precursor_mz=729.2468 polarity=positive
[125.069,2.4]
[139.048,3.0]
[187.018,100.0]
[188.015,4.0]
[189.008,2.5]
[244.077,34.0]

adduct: [2M+H]+
formula: C16H20N4O4S
smiles: CC(C)(NS(=O)(=O)c1cnn2c1OCCC2)C(=O)Nc1ccccc1
instrument: Bruker timsTOF Pro 2
collision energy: 60 eV
ccs: 254.3
